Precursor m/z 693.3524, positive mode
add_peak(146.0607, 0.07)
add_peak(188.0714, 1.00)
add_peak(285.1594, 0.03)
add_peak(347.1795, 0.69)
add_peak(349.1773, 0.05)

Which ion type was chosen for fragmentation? [2M+H]+
Determine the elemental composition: C19H26N2O2S
Assigned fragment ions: 188.0714 C11H10NO2+; 146.0607 C9H8NO+
Output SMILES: CCSC1CCCCN(C(=O)c2ccc3c(c2)CCN3C(C)=O)C1
Annotated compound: 1-{5-[3-(ethylsulfanyl)azepane-1-carbonyl]-2,3-dihydro-1H-indol-1-yl}ethan-1-one
Instrument: Bruker timsTOF Pro 2
Which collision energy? stepped 20/40/60 eV
Collision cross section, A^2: 261.9
